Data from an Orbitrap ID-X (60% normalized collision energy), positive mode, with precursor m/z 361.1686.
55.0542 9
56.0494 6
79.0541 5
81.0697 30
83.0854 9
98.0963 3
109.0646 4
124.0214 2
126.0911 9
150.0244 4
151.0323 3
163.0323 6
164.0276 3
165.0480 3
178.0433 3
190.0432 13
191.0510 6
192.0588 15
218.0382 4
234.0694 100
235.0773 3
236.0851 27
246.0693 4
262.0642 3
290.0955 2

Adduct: [M+H]+
Formula: C18H24N4O2S
Fragments: 236.0851 C11H14N3OS+, 234.0694 C11H12N3OS+, 192.0588 C9H10N3S+, 190.0432 C9H8N3S+, 81.0697 C6H9+
Smiles: c1cc(NC(=O)C2CCCC(N)C2)cc2sc(N3CCOCC3)nc12
